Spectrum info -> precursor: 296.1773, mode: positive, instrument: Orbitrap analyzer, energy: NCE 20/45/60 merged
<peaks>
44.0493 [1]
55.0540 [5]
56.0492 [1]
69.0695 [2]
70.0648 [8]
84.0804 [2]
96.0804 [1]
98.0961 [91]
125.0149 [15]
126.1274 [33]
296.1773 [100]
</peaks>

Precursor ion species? [M+H]+. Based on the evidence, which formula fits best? C17H26ClNO. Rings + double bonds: 5. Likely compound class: Halobenzenes. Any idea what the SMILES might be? Clc1ccc(CCCOCCCN2CCCCC2)cc1. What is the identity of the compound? Pitolisant.
